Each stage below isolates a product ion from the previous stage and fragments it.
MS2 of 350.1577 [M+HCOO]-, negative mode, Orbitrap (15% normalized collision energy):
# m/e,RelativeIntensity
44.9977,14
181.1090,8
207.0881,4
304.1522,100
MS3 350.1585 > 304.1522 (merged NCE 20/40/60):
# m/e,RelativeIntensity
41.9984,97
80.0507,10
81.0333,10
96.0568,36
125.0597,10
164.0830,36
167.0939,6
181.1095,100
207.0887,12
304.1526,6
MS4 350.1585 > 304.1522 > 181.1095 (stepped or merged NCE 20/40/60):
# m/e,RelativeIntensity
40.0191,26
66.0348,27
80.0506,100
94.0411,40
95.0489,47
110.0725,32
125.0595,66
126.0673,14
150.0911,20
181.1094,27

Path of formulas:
C14H20N7O4- -(CH2O2)-> C13H18N7O2- -(C5H5N3O)-> C8H13N4O-
Formula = C13H19N7O2
Smiles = COCc1nc2n(n1)CC(NC(=O)Nc1cnn(C)c1)CC2
